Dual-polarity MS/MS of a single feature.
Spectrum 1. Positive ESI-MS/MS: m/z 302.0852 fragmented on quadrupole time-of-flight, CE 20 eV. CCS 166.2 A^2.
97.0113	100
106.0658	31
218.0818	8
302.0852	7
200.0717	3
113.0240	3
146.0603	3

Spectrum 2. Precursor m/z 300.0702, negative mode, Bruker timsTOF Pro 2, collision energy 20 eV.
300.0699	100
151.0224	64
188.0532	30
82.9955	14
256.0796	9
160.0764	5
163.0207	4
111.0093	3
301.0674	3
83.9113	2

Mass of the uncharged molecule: 301.0779 from 302.0852 as [M+H]+; 301.0775 from 300.0702 as [M-H]-.
Formula: C16H15NO3S
Fragments: from the [M-H]- precursor, 256.0796 C15H14NOS-; 188.0532 C11H10NS-; 160.0764 C10H10NO-; 151.0224 C8H7OS-; 82.9955 C4H3S-
Smiles: O=C(O)C1CC1C(=O)N(Cc1ccsc1)c1ccccc1
